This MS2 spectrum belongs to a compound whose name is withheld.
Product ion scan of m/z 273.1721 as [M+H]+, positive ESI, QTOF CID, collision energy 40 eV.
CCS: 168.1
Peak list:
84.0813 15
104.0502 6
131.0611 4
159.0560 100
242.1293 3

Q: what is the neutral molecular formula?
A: C15H20N4O
Q: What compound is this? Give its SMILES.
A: CNC1CCCN(C(=O)c2n[nH]c3ccc(C)cc23)C1
